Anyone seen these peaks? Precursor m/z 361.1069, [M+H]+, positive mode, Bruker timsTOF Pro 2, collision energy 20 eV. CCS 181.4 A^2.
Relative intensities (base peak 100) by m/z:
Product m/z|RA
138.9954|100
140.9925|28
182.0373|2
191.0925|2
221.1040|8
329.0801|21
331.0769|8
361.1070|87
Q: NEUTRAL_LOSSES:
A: CH4O (methanol) to 329.0801
Q: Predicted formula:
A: C17H17ClN4O3
Q: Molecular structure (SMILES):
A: COC(=O)c1cnc(N2CCN(C(=O)c3cccc(Cl)c3)CC2)nc1
